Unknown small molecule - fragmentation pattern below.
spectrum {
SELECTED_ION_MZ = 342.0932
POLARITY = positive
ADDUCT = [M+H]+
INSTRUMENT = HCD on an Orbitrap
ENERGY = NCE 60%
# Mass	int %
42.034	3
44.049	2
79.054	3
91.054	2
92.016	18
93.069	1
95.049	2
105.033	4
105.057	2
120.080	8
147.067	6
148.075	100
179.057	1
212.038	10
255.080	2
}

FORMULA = C14H19N3O3S2
SMILES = CCSC1=NCCN1C(=O)c1ccc(S(=O)(=O)N(C)C)cc1
